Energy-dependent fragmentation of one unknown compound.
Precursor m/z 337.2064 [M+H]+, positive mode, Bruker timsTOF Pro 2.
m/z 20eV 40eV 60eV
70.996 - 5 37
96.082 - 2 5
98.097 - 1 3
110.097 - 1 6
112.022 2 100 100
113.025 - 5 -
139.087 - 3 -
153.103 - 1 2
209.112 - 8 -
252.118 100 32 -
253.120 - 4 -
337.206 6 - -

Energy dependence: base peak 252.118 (C12H18N3OS+) at low CE -> 112.022 (C5H6NS+) at high CE.
What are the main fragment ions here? 252.118 C12H18N3OS+; 112.022 C5H6NS+
So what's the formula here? C17H28N4OS
Elucidated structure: CC(C)=CCNC(=O)NCC1CCN(Cc2csc(C)n2)CC1
